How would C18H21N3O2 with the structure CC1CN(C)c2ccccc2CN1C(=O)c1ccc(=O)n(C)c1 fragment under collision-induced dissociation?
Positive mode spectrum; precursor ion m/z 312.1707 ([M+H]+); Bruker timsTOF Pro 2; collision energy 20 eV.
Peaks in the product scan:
strong (>30%): 136.0400 193.0977 312.1713
medium (5-30%): 160.1128 175.1230
weak (<5%): 138.0557 145.1020 176.1300
